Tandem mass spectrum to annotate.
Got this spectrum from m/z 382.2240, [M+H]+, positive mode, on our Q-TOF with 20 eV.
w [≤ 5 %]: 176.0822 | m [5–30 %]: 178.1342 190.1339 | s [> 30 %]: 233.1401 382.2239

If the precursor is [M+H]+, then M = 382.2240 - 1.0073 = 381.2167 Da.
Formula: C21H27N5O2, +0.7 ppm, RDBE 11 (one of 36 candidates at 10 ppm).
Explained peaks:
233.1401 C12H17N4O+, loss of C9H11NO
190.1339 C11H16N3+, loss of C10H12N2O2
178.1342 C10H16N3+, loss of C11H12N2O2
Putative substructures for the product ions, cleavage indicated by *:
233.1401 *C(=O)NCc1cccnc1N1CCN(C)CC1
190.1339 *Cc1cccnc1N1CCN(C)CC1
178.1342 *c1cccnc1N1CCN(C)CC1
Compound: CN1CCN(c2ncccc2CNC(=O)NC2c3ccccc3CC2O)CC1; Formula: C21H27N5O2
